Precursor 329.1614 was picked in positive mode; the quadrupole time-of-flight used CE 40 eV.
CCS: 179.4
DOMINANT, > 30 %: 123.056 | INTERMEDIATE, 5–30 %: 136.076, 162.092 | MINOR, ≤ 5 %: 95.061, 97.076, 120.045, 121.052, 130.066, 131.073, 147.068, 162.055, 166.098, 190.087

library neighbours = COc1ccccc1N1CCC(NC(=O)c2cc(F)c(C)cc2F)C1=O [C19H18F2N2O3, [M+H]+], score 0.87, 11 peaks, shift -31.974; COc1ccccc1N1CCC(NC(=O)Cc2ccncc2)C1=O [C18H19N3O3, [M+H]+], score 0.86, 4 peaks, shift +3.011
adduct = [M+H]+
formula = C17H20N4O3
precursor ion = C17H21N4O3+
rdbe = 10
name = N-[1-(2-methoxyphenyl)-2-oxopyrrolidin-3-yl]-1,4-dimethyl-1H-pyrazole-5-carboxamide
smiles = COc1ccccc1N1CCC(NC(=O)c2c(C)cnn2C)C1=O
